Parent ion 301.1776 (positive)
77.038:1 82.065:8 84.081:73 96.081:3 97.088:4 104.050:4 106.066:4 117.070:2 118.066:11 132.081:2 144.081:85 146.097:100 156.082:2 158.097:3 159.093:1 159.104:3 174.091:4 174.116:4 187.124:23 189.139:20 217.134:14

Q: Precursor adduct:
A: [M+H]+
Q: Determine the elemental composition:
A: C15H20N6O
Q: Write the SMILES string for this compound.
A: CN(Cc1nnnn1C)C1CCCN(c2ccccc2)C1=O
Q: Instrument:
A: Bruker timsTOF Pro 2
Q: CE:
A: 40 eV
Q: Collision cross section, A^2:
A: 169.7
